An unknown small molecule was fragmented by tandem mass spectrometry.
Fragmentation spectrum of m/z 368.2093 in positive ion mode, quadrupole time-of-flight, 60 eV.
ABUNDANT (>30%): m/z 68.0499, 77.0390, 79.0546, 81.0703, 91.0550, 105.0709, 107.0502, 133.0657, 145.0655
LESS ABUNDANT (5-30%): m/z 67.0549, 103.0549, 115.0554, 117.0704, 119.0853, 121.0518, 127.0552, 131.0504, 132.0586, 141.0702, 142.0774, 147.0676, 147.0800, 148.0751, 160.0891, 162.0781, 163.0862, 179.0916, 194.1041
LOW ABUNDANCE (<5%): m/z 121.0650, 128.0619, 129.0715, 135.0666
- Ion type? [M+H]+
- Formula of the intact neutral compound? C20H25N5O2
- Assigned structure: COCc1cc(N(C)C2CC(Oc3ccccc3)C2(C)C)n2ncnc2n1
